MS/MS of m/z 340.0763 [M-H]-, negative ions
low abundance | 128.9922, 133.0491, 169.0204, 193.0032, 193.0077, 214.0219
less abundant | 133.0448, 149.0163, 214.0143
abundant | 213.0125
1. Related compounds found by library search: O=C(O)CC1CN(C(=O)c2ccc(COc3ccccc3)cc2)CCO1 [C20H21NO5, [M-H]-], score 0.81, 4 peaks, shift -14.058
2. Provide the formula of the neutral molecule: C16H17ClFNO4
3. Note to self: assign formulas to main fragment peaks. 149.0163 C9H6Cl-, 133.0448 C9H6F-
4. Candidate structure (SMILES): O=C(O)CC1CN(C(=O)C2CC2c2c(F)cccc2Cl)CCO1
5. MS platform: Bruker timsTOF Pro 2
6. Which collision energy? 40 eV
7. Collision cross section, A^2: 177.2
